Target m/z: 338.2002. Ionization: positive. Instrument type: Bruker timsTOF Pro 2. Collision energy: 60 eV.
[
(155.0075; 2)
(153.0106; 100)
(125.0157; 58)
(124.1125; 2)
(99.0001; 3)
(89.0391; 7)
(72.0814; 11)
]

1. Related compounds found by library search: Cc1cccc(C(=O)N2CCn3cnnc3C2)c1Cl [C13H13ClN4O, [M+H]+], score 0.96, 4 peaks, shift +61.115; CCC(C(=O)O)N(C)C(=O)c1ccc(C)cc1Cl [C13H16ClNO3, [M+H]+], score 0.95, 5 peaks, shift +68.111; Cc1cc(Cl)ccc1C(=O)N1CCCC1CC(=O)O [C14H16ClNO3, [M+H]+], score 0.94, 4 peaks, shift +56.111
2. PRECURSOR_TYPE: [M+H]+
3. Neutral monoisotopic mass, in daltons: 337.1921
4. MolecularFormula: C18H28ClN3O
5. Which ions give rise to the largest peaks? 153.0106 C8H6ClO+, 125.0157 C7H6Cl+, 72.0814 C4H10N+
6. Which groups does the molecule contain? amide, tertiary amine, benzene ring, piperidine, aryl chloride
7. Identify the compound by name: 2-chloro-N-({1-[2-(dimethylamino)ethyl]piperidin-4-yl}methyl)-3-methylbenzamide
8. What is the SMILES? Cc1cccc(C(=O)NCC2CCN(CCN(C)C)CC2)c1Cl
